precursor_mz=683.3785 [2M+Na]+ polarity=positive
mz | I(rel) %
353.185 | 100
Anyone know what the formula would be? C19H26N2O3. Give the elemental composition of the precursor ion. C38H52N4NaO6+. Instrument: Bruker timsTOF Pro 2. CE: 20 eV. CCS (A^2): 261.2.
